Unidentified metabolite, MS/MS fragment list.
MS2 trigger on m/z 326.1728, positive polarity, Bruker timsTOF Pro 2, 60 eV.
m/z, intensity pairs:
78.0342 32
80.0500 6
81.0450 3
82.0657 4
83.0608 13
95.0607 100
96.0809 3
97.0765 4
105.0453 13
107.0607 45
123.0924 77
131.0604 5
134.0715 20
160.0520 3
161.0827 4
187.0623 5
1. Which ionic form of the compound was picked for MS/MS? [M+H]+
2. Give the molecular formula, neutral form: C16H19N7O
3. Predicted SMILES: Cc1cc(CC(C)NC(=O)Nc2cnn(-c3ccccn3)c2)n[nH]1
